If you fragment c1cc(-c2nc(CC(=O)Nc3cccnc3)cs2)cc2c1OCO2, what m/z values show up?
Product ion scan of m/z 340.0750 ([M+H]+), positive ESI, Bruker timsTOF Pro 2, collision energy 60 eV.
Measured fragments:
Ion m/z	rel_int	label
219.0349	2	C11H9NO2S+
218.0273	14	C11H8NO2S+
188.0167	3	C10H6NOS+
174.0553	3
165.0008	2
160.0221	5	C9H6NS+
148.0400	79
133.0112	7
121.0404	100	C6H5N2O+
95.0614	43	C5H7N2+
94.0298	3
93.0454	4	C5H5N2+
78.0349	11	C5H4N+
70.9964	13
